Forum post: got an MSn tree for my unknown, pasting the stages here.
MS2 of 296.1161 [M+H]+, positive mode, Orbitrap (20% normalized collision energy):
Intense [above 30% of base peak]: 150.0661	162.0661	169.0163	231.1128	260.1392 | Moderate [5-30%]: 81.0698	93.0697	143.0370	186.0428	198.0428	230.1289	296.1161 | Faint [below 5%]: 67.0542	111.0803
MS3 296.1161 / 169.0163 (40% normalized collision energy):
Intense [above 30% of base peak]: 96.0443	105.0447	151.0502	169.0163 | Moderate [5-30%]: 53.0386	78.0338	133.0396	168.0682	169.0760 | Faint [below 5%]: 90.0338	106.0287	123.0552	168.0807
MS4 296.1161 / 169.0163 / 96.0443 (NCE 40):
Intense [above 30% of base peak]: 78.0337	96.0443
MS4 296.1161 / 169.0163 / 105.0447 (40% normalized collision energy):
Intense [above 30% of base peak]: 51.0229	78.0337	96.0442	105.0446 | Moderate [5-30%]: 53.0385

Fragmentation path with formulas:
C14H19ClN3O2+, minus C7H13NO gives C7H6ClN2O+, minus C2ClN gives C5H6NO+
C14H19ClN3O2+, minus C7H13NO gives C7H6ClN2O+, minus CHClO gives C6H5N2+
{"formula": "C14H18ClN3O2", "smiles": "Cc1c(Cl)cncc1NC(=O)N1CCC12CCOCC2"}
